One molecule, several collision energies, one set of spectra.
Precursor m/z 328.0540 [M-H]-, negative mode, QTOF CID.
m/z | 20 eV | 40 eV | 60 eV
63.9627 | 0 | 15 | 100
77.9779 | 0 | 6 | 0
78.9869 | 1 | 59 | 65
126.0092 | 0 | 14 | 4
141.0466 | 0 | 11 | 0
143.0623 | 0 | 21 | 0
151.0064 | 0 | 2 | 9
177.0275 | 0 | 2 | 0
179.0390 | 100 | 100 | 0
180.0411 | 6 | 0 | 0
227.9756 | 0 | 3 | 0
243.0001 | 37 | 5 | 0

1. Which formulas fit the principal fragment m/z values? 243.0001 C9H8ClN2O2S-; 78.9869 CH3O2S-; 63.9627 O2S-
2. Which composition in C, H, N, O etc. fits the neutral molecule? C13H16ClN3O3S
3. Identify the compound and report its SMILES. CC(C)NC(=O)CS(=O)(=O)Cc1cn2cc(Cl)ccc2n1
